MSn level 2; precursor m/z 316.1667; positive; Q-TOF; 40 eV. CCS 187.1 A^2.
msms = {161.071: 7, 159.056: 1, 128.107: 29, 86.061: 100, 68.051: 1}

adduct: [M+H]+
neutral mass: 315.1583
formula: C17H21N3O3
rdbe: 9
smiles: CC(C)N1CCOC(c2nc(-c3ccc4c(c3)CCO4)no2)C1
